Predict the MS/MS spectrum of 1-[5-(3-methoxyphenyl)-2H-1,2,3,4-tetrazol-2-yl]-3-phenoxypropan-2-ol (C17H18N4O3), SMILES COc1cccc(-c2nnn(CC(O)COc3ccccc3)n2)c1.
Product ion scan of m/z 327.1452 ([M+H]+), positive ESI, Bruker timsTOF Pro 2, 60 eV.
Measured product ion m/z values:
strong (>30%): 77.0393 [C6H5+] 108.0574 134.0603
medium (5-30%): 79.0548 [C6H7+] 91.0550 [C7H7+] 103.0548 [C8H7+] 105.0704 [C8H9+] 119.0372
